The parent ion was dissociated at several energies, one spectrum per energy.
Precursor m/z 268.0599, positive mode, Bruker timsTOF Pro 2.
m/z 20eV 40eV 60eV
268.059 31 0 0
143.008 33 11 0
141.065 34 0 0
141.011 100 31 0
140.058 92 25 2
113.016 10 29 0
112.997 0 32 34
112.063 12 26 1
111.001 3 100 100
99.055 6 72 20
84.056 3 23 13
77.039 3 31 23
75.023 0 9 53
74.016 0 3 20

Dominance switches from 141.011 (C7H6ClO+) to 111.001 (C6H4Cl+) across the collision energy range.
Which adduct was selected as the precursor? [M+H]+. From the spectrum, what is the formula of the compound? C10H10ClN5O2. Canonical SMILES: Cn1nnc(NC(=O)COc2ccc(Cl)cc2)n1.
